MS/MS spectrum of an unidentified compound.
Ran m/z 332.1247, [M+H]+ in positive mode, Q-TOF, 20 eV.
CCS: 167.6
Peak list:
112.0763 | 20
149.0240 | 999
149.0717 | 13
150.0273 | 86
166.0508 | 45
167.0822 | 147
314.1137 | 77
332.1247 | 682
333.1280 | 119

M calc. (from [M+H]+): 332.1247 - 1.0073 = 331.1174 Da
Filtering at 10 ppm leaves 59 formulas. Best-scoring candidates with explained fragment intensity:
C13H18FN3O6 -1.6 ppm, 92%
C16H17N3O5 +1.8 ppm, 92%
C11H18ClN7O3 +4.4 ppm, 92%
C10H18N7O4P +4.9 ppm, 92%
Fragment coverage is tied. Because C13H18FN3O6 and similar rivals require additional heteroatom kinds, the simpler C16H17N3O5 is chosen (+1.8 ppm; RDBE 10).
Fragment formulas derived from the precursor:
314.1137 C16H16N3O4+, loss of water (H2O)
167.0822 C8H11N2O2+, loss of C8H7NO3
166.0508 C8H8NO3+, loss of C8H10N2O2
149.0240 C8H5O3+, loss of C8H13N3O2
Fragments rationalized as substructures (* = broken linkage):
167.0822 *C1COCC1Oc1cnn(C)c1
166.0508 *NC(=O)c1cccc2c1OCO2
149.0240 *C(=O)c1cccc2c1OCO2
Compound: N-[(3S,4S)-4-[(1-methyl-1H-pyrazol-4-yl)oxy]oxolan-3-yl]-1,3-dioxaindane-4-carboxamide. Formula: C16H17N3O5. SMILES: Cn1cc(OC2COCC2NC(=O)c2cccc3c2OCO3)cn1.
Stereochemistry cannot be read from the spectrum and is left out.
